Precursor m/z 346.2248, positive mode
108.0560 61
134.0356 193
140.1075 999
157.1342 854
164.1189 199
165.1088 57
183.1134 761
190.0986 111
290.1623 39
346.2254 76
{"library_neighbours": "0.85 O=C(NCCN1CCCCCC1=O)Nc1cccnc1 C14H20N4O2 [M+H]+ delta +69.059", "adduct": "[M+H]+", "candidate_formulas": "C17H32ClN3O2 (-2.3 ppm), C18H27N5O2 (+3.0 ppm), C12H29F2N5O4 (-3.6 ppm), C15H31N5O2S (-6.7 ppm), C17H31NO6 (+6.9 ppm); 17 CHNOPSFCl formulas within 10 ppm", "formula": "C18H27N5O2", "smiles": "CC(C)(C)n1cc(C#N)cc1NC(=O)NCCN1CCCCCC1=O", "name": "3-(1-tert-butyl-4-cyano-1H-pyrrol-2-yl)-1-[2-(2-oxoazepan-1-yl)ethyl]urea", "instrument": "Bruker timsTOF Pro 2", "collision_energy": "20 eV", "ccs": "194.8"}
